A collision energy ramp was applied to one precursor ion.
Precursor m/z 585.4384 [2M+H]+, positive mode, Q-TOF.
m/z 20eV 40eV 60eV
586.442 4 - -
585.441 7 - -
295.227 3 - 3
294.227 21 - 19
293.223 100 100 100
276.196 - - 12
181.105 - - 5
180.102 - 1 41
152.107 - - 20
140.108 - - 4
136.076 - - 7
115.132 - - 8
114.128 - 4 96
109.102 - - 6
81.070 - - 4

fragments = 293.223 C17H29N2O2+; 276.196 C17H26NO2+; 180.102 C10H14NO2+; 152.107 C9H14NO+; 114.128 C7H16N+
formula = C17H28N2O2
smiles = O=C1CC(C(=O)N2CCCCCCC2)C2CCCCC2N1
